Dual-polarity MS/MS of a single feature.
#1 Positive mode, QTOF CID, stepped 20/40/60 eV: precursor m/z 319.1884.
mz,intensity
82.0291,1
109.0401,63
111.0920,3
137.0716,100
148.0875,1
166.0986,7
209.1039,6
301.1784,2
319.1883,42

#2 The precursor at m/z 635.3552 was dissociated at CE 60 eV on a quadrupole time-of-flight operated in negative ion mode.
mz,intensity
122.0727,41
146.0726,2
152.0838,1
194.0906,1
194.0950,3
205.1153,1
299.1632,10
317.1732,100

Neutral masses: 318.1811 from 319.1884 as [M+H]+, 318.1812 from 635.3552 as [2M-H]-.
Formula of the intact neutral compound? C15H22N6O2. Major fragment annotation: from the [2M-H]- precursor, 317.1732 C15H21N6O2-, 299.1632 C15H19N6O-, 194.0950 C9H12N3O2-, 122.0727 C6H8N3-. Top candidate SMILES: CCn1cc(C(=O)NCC2CCC(c3nc(C)n[nH]3)O2)c(C)n1. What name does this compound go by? 1-ethyl-3-methyl-N-{[(2R,5S)-5-(3-methyl-1H-1,2,4-triazol-5-yl)oxolan-2-yl]methyl}-1H-pyrazole-4-carboxamide.
